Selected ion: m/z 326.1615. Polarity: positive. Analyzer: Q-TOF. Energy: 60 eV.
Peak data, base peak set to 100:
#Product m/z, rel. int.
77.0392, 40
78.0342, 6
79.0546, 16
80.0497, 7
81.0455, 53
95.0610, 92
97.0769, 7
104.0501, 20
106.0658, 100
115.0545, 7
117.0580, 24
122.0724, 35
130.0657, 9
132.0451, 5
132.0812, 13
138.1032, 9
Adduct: [M+H]+
Formula: C17H19N5O2
Smiles: CNc1nc(C)cc(C(=O)NC2CCN(c3ccccc3)C2=O)n1
Name: 6-methyl-2-(methylamino)-N-(2-oxo-1-phenylpyrrolidin-3-yl)pyrimidine-4-carboxamide
